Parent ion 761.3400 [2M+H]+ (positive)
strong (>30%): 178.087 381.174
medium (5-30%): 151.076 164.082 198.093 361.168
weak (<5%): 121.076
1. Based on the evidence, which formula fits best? C18H22F2N4O3
2. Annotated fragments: 164.082 C8H10N3O+; 121.076 C7H9N2+
3. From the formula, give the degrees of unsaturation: 9
4. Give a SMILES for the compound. CCOc1cccc(CNC(=O)NC2CCc3[nH]ncc3C2)c1OC(F)F
5. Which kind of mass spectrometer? Bruker timsTOF Pro 2
6. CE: 20/40/60 eV combined
7. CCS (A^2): 268.8
